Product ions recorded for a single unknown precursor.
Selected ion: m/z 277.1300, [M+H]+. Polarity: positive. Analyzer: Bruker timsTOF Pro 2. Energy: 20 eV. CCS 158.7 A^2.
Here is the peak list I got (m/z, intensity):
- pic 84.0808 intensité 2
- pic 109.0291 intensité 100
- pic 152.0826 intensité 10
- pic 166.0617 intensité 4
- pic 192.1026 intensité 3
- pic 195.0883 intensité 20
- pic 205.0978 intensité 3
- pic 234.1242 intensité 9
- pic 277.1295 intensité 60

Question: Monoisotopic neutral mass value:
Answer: 276.1222
Question: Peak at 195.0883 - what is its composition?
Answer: C8H11N4O2+
Question: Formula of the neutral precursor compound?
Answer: C13H16N4O3
Question: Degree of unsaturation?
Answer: 8
Question: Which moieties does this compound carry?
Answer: amide; aniline nitrogen; piperidine; furan
Question: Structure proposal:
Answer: Cc1occc1C(=O)N1CCCC(c2nnc(N)o2)C1
Question: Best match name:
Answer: 5-[1-(2-methylfuran-3-carbonyl)piperidin-3-yl]-1,3,4-oxadiazol-2-amine
